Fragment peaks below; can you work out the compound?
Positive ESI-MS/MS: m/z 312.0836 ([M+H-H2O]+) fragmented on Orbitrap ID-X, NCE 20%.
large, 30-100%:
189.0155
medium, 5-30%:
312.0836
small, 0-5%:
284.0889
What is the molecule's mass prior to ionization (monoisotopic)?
329.0875
Can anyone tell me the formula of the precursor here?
C15H13F3NO3+
Peak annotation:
189.0155 C8H4F3O2+
Give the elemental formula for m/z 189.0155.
C8H4F3O2+
m/z 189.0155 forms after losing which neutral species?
C7H9NO
Suggest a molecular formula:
C15H14F3NO4
double_bond_equivalents:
8
Functional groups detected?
amide, alcohol, benzene ring, furan, trifluoromethyl
Suggested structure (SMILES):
CC(O)(CNC(=O)c1ccc(OC(F)(F)F)cc1)c1ccco1
